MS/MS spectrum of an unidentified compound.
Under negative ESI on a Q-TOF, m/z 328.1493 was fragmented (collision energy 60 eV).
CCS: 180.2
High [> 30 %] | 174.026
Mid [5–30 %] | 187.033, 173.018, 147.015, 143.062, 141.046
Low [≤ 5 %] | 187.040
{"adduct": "[M-H]-", "formula": "C18H23N3OS", "smiles": "CC1CCCCC1NC(=O)CSc1nc(-c2ccccc2)c[nH]1"}
